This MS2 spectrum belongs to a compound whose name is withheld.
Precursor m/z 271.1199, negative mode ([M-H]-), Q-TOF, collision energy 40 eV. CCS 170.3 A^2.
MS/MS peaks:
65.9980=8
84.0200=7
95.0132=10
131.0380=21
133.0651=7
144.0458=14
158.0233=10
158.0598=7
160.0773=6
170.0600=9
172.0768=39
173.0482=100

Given [M-H]-, one obtains M = 271.1199 + 1.0073 = 272.1272 Da.
Filtering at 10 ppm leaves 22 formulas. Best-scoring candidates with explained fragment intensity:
C14H16N4O2 -0.5 ppm, 100%
C6H18ClFN8O -1.6 ppm, 83%
C9H17ClN8 +2.6 ppm, 93%
Given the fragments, C14H16N4O2 is the most plausible formula (-0.5 ppm; RDBE 9).
Proposed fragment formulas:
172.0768 C11H10NO-, loss of C3H5N3O
170.0600 C11H8NO-, loss of C3H7N3O
160.0773 C10H10NO-, loss of C4H5N3O
158.0598 C10H8NO-, loss of C4H7N3O
133.0651 C9H9O-, loss of C5H6N4O
131.0380 C6H3N4-, loss of C8H12O2
Observed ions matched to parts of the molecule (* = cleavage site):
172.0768 *C(=O)N1CCC(c2ccccc2*)C1
170.0600 *C(=O)N1CCC(c2ccccc2*)C1
160.0773 *Oc1ccccc1C1CCN(*)C1
158.0598 *Oc1ccccc1C1CCN(*)C1
With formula C14H16N4O2, the structure that explains the spectrum is COc1ccccc1C1CCN(C(=O)c2c[nH]nn2)C1.
